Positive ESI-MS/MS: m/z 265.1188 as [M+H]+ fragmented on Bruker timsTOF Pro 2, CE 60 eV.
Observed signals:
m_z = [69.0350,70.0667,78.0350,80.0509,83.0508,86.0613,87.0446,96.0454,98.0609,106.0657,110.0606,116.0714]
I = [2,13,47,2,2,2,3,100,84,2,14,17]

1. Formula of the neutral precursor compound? C13H16N2O4
2. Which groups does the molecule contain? carboxylic acid; amide; pyridine; pyrrolidine
3. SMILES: O=C(O)C1CCN(C(=O)CCn2ccccc2=O)C1
4. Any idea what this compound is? 1-[3-(2-oxo-1,2-dihydropyridin-1-yl)propanoyl]pyrrolidine-3-carboxylic acid
